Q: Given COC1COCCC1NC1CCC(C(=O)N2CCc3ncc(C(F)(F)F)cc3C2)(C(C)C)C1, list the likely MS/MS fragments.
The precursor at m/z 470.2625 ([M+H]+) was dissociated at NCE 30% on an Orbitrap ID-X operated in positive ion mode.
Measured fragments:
Low [up to 5%]: 206.154, 203.080
Mid [5 to 30%]: 218.154, 236.165, 190.159, 208.170, 470.264, 154.122, 83.049
High [over 30%]: 268.191
